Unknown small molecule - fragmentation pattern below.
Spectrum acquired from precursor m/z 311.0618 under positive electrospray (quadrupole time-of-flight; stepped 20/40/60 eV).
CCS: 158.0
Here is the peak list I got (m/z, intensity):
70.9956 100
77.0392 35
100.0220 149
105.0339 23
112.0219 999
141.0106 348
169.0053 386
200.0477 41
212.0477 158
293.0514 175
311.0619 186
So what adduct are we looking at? [M+H]+. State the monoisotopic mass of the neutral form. 310.0543. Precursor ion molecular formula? C14H16ClN2O2S+. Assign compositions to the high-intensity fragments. 293.0514 C14H14ClN2OS+; 212.0477 C10H11ClNO2+; 200.0477 C9H11ClNO2+; 169.0053 C8H6ClO2+; 141.0106 C7H6ClO+; 112.0219 C5H6NS+; 100.0220 C4H6NS+; 77.0392 C6H5+. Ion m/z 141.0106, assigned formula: C7H6ClO+. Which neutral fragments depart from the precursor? H2O (water) to 293.0514. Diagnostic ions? 105.0339 = benzoyl; 77.0392 = phenyl. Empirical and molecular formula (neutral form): C14H15ClN2O2S. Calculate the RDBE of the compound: 8. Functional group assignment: carboxylic acid; tertiary amine; benzene ring; thiazole; aryl chloride. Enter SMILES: Cc1ncc(CN(C)Cc2ccc(C(=O)O)c(Cl)c2)s1.
